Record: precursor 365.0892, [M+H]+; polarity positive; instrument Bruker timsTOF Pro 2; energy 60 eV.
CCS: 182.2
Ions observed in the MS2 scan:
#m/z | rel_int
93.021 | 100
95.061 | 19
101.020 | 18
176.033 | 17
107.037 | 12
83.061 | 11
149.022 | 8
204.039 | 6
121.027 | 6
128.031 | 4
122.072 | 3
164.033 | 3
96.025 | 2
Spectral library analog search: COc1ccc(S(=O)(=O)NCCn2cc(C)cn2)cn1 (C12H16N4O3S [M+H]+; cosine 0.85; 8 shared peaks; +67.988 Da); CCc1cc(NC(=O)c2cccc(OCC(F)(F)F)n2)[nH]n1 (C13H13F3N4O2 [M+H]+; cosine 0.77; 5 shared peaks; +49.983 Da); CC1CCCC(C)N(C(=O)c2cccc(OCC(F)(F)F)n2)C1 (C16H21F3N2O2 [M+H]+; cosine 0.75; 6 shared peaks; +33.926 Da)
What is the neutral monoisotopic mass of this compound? 364.0817
Empirical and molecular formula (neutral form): C13H15F3N4O3S
Main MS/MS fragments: 101.020 C2H4F3O+, 83.061 C4H7N2+
Structure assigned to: N-[2-(4-methyl-1H-pyrazol-1-yl)ethyl]-6-(2,2,2-trifluoroethoxy)pyridine-3-sulfonamide
Deduced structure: FC(F)(F)COc1ccc(S(=O)(=O)NCCn2cc(C)cn2)cn1
